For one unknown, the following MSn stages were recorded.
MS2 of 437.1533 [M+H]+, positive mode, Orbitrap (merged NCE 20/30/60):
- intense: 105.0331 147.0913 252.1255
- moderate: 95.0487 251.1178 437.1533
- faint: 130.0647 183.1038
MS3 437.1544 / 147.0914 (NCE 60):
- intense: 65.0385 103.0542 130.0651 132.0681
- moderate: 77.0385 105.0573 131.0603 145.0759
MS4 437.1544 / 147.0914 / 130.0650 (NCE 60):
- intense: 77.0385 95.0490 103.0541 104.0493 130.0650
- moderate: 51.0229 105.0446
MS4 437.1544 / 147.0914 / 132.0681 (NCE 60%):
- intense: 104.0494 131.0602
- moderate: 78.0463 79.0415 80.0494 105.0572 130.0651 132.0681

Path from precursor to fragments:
C24H25N2O4S+, minus C15H14O4S gives C9H11N2+, minus H3N gives C9H8N+
C24H25N2O4S+, minus C15H14O4S gives C9H11N2+, minus CH3 gives C8H8N2+
Provide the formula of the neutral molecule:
C24H24N2O4S
Structure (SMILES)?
O=C(c1ccccc1)N1CCCc2cc(NS(=O)(=O)CCOc3ccccc3)ccc21
